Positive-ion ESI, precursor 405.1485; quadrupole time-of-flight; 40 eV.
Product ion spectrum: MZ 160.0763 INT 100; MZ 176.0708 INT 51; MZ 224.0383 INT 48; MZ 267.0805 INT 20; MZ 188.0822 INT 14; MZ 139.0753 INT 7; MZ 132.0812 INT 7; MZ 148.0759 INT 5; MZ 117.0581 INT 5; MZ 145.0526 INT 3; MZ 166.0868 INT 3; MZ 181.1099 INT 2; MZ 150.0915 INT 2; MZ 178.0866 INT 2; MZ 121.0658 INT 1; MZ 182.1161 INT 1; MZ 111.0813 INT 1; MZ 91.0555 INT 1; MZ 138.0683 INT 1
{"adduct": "[M+H]+", "neutral_mass": "404.1406", "candidate_formulas": "C20H24N2O5S (+1.6 ppm), C16H31F2O3PS2 (-2.0 ppm), C13H22ClFN10S (-2.5 ppm), C13H24F3N4O5P (-6.0 ppm); 158 CHNOPSFCl formulas within 10 ppm", "formula": "C20H24N2O5S", "precursor_ion": "C20H25N2O5S+", "fragments": "224.0383 C10H10NO3S+; 160.0763 C10H10NO+; 148.0759 C9H10NO+; 145.0526 C9H7NO+; 139.0753 C8H11O2+; 132.0812 C9H10N+; 117.0581 C8H7N+", "smiles": "CCc1ccc(C2COCCN2S(=O)(=O)c2ccc3c(c2)C(C)(C)C(=O)N3)o1"}
